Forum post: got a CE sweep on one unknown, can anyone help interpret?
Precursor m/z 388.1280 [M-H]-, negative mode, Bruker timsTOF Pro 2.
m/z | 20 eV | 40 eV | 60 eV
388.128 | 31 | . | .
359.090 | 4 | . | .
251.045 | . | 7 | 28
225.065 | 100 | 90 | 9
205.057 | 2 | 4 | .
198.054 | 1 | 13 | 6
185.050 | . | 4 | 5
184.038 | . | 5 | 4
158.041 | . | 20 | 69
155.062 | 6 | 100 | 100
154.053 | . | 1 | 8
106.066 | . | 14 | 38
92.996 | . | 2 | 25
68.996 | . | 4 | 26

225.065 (C11H8F3N2-) dominates at low energy and 155.062 (C10H7N2-) at high energy.
- Main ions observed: 251.045 C12H6F3N2O-; 225.065 C11H8F3N2-; 155.062 C10H7N2-; 106.066 C7H8N-; 68.996 CF3-
- Formula: C20H18F3N3O2
- Proposed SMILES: C(C)Oc1ccc(NC(=O)c2cnn(-c3ccccc3C)c2C(F)(F)F)cc1
